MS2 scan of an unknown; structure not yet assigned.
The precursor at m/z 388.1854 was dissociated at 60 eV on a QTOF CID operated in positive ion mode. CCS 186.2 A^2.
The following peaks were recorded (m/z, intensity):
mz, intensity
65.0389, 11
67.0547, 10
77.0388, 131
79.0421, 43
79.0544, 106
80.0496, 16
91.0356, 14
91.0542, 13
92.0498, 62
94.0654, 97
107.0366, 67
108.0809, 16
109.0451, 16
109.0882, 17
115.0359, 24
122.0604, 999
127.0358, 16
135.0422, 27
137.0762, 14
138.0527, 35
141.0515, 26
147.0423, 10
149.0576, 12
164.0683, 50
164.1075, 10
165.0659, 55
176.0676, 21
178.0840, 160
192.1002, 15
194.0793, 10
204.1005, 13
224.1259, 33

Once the [M+H]+ adduct is accounted for, M = 388.1854 - 1.0073 = 387.1781 Da.
formula_candidates=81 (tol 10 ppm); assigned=C18H24F3N3O3; error=+3.0 ppm; rdbe=7
Interpretation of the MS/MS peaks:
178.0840 C8H11F3N+, loss of C10H14N2O3
122.0604 C7H8NO+, loss of C11H17F3N2O2
94.0654 C6H8N+, loss of C12H17F3N2O3
79.0544 C6H7+, loss of C12H18F3N3O3
77.0388 C6H5+, loss of C12H20F3N3O3
Annotation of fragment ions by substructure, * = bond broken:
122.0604 *Cc1cccc(OC)n1
94.0654 *Cc1cccc(*)n1
In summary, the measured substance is COc1cccc(CNC(=O)N2CCC(C(F)(F)F)C3(CCOCC3)C2)n1, of composition C18H24F3N3O3.
